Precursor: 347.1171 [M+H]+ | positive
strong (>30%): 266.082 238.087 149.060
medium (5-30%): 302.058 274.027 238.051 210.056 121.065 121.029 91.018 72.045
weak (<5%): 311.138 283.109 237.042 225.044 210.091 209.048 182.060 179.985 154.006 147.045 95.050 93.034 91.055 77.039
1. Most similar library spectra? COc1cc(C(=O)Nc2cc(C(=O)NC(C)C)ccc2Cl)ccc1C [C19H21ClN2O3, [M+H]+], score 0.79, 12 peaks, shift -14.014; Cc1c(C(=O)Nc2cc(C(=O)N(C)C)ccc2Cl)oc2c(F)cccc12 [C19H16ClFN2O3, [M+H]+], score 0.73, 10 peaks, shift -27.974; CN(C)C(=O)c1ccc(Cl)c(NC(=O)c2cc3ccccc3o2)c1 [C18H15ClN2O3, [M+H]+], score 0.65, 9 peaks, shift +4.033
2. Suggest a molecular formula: C18H19ClN2O3
3. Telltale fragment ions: 77.039 = phenyl
4. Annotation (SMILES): CCOc1cccc(C(=O)Nc2cc(C(=O)N(C)C)ccc2Cl)c1
5. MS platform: Bruker timsTOF Pro 2
6. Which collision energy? 40 eV
7. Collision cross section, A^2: 190.9
